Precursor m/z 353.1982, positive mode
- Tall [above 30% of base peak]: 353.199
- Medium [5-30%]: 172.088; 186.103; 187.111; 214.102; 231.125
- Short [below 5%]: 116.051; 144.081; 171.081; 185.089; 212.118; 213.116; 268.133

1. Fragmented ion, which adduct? [M+H]+
2. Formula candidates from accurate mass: C17H25FN4O3 (-0.4 ppm), C20H24N4O2 (+2.8 ppm), C10H22F2N10O2 (+4.0 ppm), C12H29ClN8S (-4.3 ppm); 39 CHNOPSFCl formulas within 10 ppm
3. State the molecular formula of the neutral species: C20H24N4O2
4. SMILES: C#CC(NC(=O)c1cc(C2CC2)nc2c1c(C)nn2C)C1CCOCC1
5. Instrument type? Bruker timsTOF Pro 2
6. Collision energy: stepped 20/40/60 eV
7. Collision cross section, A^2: 194.7
